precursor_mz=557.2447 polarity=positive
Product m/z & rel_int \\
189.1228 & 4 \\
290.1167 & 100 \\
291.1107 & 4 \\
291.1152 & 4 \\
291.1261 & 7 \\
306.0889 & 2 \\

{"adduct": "[2M+Na]+", "formula": "C14H18FNO3", "precursor_ion": "C28H36F2N2NaO6+", "instrument": "Bruker timsTOF Pro 2", "collision_energy": "60 eV", "ccs": "229.0"}
